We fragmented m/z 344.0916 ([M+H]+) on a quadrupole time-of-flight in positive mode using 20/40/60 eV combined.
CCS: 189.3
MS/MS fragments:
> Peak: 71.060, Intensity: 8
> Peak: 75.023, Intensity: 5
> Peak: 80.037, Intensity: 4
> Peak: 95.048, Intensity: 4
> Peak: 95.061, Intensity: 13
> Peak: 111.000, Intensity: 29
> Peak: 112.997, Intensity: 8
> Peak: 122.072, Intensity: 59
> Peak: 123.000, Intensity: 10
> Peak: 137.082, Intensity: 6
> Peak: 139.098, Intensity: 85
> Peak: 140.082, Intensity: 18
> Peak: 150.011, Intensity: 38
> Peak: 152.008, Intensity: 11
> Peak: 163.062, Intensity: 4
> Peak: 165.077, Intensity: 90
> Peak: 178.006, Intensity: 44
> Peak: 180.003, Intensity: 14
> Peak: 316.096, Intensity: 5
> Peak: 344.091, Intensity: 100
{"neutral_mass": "343.0836", "fragments": "178.006 C9H5ClNO+; 165.077 C7H9N4O+; 150.011 C8H5ClN+; 139.098 C6H11N4+; 137.082 C6H9N4+; 122.072 C6H8N3+; 111.000 C6H4Cl+; 75.023 C6H3+", "formula": "C16H14ClN5O2", "rdbe": "12", "groups": "amide; benzene ring; pyrimidine; aryl chloride", "smiles": "n1c(NC(=O)c2cc(-c3cccc(Cl)c3)no2)ccnc1N(C)C", "name": "3-(3-chlorophenyl)-N-[2-(dimethylamino)pyrimidin-4-yl]-1,2-oxazole-5-carboxamide"}
